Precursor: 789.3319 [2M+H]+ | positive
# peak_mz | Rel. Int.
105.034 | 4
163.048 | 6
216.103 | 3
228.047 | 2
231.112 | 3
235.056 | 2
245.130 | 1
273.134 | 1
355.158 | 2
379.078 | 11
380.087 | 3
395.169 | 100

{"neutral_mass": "394.1617", "formula": "C19H21F3N4O2", "fragments": "395.169 C19H22F3N4O2+; 105.034 C7H5O+", "diagnostic_ions": "105.034 = benzoyl", "smiles": "Cn1cc(CNC(=O)C2CCN(C(=O)c3ccccc3)CC2)c(C(F)(F)F)n1", "instrument": "Bruker timsTOF Pro 2", "collision_energy": "40 eV", "ccs": "275.0"}
